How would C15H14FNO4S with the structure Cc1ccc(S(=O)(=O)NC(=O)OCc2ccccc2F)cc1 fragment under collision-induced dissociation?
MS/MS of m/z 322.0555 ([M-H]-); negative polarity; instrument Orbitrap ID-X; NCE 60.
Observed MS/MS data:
(41.9980,61); (75.0233,10); (93.0338,4); (95.0295,100); (139.0192,3); (196.0063,6)
